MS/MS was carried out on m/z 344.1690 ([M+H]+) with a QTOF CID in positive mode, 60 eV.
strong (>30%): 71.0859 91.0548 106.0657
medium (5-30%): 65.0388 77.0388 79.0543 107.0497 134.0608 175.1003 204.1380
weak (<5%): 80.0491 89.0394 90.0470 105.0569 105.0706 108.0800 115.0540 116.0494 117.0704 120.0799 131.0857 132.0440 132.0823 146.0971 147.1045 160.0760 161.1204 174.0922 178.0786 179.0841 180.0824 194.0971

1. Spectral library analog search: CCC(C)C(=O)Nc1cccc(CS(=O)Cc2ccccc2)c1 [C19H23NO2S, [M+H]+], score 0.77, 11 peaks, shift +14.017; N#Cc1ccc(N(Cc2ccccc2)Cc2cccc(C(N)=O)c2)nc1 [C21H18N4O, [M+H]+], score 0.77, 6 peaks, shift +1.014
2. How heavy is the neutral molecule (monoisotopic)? 343.1606
3. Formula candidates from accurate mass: C11H26ClN5O5 (-1.5 ppm), C20H25NO2S (+3.3 ppm), C13H26FNO8 (-7.3 ppm), C13H22FN7OS (+7.8 ppm), C20H22FNO3 (+9.8 ppm); 43 CHNOPSFCl formulas within 10 ppm
4. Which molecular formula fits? C20H25NO2S
5. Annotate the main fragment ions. 106.0657 C7H8N+, 91.0548 C7H7+, 79.0543 C6H7+, 77.0388 C6H5+, 71.0859 C5H11+
6. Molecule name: 2,2-dimethyl-N-[3-(phenylmethanesulfinylmethyl)phenyl]butanamide
7. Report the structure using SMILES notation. CCC(C)(C)C(=O)Nc1cccc(CS(=O)Cc2ccccc2)c1
